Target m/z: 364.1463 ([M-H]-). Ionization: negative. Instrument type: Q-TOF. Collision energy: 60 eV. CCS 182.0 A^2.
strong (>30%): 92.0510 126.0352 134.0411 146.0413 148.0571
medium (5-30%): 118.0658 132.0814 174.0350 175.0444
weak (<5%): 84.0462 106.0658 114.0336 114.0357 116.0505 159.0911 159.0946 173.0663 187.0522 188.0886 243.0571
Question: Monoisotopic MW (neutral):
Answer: 365.1540
Question: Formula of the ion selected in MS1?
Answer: C21H19FN3O2-
Question: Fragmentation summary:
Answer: 175.0444 C10H6FNO-, 148.0571 C9H7FN-, 146.0413 C9H5FN-, 134.0411 C8H5FN-, 132.0814 C9H10N-, 126.0352 C9H4N-, 118.0658 C8H8N-, 92.0510 C6H6N-
Question: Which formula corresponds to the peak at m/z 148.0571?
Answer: C9H7FN-
Question: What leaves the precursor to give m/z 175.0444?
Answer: C11H13N2O
Question: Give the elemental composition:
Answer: C21H20FN3O2
Question: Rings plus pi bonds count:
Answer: 13
Question: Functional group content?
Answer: amide, lactam, benzene ring, indole, aryl fluoride
Question: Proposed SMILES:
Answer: O=C(Cc1c[nH]c2ccc(F)cc12)NC1CCCN(c2ccccc2)C1=O
